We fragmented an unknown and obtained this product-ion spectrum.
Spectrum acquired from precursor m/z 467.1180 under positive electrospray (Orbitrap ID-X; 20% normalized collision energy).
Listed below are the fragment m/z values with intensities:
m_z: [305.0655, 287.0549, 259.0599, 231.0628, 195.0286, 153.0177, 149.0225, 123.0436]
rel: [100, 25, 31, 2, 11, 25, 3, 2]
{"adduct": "[M+H]+", "fragments": "305.0655 C15H13O7+; 287.0549 C15H11O6+; 259.0599 C14H11O5+; 195.0286 C9H7O5+; 153.0177 C7H5O4+", "neutral_losses": "C6H10O5 (an anhydrohexose) to 305.0655; C6H12O6 (a hexose) to 287.0549", "formula": "C21H22O12", "rdbe": "11", "groups": "ketone; phenol; alcohol; glycoside; benzene ring", "smiles": "O=C1c2c(O)cc(OC3OC(CO)C(O)C(O)C3O)cc2OC(c2ccc(O)c(O)c2)C1O", "name": "Taxifolin 7-glucoside", "reported_from": "Rhododendron prunifolium, Rhododendron bakeri"}
